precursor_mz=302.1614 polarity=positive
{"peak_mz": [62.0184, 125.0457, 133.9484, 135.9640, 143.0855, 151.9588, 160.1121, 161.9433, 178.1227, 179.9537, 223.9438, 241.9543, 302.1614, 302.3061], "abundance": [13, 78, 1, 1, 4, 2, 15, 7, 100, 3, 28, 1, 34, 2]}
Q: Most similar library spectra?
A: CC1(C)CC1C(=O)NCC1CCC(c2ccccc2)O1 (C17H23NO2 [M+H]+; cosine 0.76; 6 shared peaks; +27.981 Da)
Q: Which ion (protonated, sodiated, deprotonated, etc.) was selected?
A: [M+H]+
Q: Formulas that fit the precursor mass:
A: C15H19N5O2 (+0.8 ppm), C15H27NOS2 (+2.4 ppm), C9H25Cl2N7 (-2.4 ppm); 10 CHNOPSFCl formulas within 5 ppm
Q: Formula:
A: C15H19N5O2
Q: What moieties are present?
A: alcohol; urea; benzene ring; pyrrolidine
Q: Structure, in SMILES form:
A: Cn1nncc1NC(=O)N1CC(O)C(Cc2ccccc2)C1
Q: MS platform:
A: Orbitrap ID-X
Q: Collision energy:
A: 20% (normalized)
